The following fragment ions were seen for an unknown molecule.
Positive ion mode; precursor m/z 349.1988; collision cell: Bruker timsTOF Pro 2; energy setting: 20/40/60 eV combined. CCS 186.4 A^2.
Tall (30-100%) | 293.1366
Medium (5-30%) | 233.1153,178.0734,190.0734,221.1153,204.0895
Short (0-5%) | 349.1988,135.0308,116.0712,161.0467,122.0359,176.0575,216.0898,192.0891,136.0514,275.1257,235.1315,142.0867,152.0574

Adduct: [M+H]+
Formula: C16H24N6O3
Smiles: COCC(=O)N1CCN(c2nc3c(cnn3C(C)(C)C)c(=O)[nH]2)CC1
Name: 1-tert-butyl-6-[4-(2-methoxyacetyl)piperazin-1-yl]-1H,4H,5H-pyrazolo[3,4-d]pyrimidin-4-one
